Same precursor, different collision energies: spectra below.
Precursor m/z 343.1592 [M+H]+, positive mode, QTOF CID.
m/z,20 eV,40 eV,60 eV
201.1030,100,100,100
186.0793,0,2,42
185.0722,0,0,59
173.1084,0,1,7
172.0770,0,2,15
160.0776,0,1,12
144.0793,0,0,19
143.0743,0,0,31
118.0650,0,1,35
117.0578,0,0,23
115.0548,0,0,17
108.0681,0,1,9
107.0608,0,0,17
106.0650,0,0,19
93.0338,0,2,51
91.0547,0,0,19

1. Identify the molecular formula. C18H22N4OS
2. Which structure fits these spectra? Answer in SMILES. Cc1c(CN(C)CCc2nccs2)c(=O)n(-c2ccccc2)n1C
